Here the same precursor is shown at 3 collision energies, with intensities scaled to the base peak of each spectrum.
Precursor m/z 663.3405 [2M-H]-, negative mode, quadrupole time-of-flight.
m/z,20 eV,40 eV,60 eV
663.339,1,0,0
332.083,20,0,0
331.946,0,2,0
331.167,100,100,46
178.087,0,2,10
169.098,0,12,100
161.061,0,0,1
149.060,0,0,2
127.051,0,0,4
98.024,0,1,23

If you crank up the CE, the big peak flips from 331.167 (C18H23N2O4-) to 169.098 (C8H13N2O2-).
Fragments	331.167 C18H23N2O4-; 178.087 C10H12NO2-; 169.098 C8H13N2O2-; 98.024 C4H4NO2-
Formula	C18H24N2O4
Smiles	C(C)(C)N1CC(C(=O)NCC(Cc2ccccc2)C(=O)O)CC1=O
Name	2-benzyl-3-{[5-oxo-1-(propan-2-yl)pyrrolidin-3-yl]formamido}propanoic acid
